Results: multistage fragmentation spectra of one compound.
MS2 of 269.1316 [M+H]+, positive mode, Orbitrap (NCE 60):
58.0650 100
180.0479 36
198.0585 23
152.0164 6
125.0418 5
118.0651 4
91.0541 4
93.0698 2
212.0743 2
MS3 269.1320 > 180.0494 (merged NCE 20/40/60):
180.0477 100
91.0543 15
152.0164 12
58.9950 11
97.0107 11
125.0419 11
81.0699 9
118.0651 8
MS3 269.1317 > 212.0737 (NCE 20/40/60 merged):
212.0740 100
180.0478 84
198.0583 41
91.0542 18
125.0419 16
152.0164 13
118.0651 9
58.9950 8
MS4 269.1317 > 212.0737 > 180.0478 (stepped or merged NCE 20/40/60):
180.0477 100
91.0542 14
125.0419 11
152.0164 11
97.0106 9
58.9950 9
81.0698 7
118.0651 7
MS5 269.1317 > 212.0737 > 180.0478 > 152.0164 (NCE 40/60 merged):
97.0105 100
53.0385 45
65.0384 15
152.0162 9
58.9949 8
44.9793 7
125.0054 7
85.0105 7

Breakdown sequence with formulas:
C13H21N2O2S+ -(C3H7N)-> C10H14NO2S+ -(CH4O)-> C9H10NOS+ -(C2H4)-> C7H6NOS+
1. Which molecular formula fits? C13H20N2O2S
2. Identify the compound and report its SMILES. COC(=O)c1c(N)sc2c1CC(C)(C)NC2(C)C
